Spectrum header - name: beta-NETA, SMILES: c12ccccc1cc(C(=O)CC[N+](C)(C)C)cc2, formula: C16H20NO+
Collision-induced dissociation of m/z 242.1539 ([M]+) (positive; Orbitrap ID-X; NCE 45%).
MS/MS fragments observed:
strong (>30%): 155.049 [C11H7O+]
medium (5-30%): 145.065 183.081 [C13H11O+]
weak (<5%): 153.070 [C12H9+] 155.086 [C12H11+]
